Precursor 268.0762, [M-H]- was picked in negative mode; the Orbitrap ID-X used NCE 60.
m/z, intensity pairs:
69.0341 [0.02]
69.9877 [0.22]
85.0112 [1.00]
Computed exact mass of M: 269.0834
So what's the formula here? C11H15N3O3S
Formula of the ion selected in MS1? C11H14N3O3S-
Functional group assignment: carboxylic acid, amide, piperidine
Enter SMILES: CCc1nnsc1C(=O)N1CCCC(C(=O)O)C1
